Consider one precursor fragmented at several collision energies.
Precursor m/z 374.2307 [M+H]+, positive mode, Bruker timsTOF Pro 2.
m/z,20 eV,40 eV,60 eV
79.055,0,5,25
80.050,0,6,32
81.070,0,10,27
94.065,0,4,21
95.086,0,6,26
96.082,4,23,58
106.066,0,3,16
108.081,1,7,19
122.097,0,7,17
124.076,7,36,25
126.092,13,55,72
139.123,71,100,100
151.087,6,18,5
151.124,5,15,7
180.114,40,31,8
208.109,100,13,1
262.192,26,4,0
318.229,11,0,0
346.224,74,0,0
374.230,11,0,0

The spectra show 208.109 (C10H14N3O2+) as the strongest signal at low energy, with 139.123 (C8H15N2+) taking its place at high energy.
{"fragments": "262.192 C15H24N3O+; 208.109 C10H14N3O2+; 180.114 C9H14N3O+; 151.124 C9H15N2+; 151.087 C8H11N2O+; 139.123 C8H15N2+; 126.092 C7H12NO+; 124.076 C7H10NO+", "formula": "C18H27N7O2", "smiles": "O=C(Cn1cnnn1)N1CCCC(Cc2nc(C3CCCCCC3)no2)C1"}
